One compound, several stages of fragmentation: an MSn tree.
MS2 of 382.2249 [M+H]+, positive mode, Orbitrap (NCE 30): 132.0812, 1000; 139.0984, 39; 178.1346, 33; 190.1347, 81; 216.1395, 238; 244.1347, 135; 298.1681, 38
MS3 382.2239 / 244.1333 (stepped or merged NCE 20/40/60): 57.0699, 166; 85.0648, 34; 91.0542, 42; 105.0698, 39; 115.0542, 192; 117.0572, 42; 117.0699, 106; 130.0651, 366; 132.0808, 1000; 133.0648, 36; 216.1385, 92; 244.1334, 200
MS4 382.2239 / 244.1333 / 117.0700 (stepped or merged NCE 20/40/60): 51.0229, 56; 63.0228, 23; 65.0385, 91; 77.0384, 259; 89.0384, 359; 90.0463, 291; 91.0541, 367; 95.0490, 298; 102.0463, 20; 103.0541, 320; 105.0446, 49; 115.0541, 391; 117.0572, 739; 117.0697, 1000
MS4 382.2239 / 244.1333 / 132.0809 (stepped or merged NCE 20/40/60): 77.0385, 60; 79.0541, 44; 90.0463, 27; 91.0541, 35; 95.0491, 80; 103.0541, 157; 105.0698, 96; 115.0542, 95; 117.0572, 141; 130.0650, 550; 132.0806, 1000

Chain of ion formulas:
C21H28N5O2+, minus C6H10N4 gives C15H18NO2+, minus C6H9NO2 gives C9H9+
C21H28N5O2+, minus C6H10N4 gives C15H18NO2+, minus C6H8O2 gives C9H10N+
MolecularFormula:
C21H27N5O2
Annotation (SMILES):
Cc1nnc2n1CCN(C(=O)C1Cc3ccccc3CN1C(=O)CC(C)C)C2
